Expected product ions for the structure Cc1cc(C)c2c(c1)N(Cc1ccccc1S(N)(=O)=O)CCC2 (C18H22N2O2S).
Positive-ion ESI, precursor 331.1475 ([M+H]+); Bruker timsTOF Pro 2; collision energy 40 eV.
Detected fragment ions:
# tall
161.1204
# medium
160.1125 146.0967
# short
145.0890
Collision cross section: 173.2
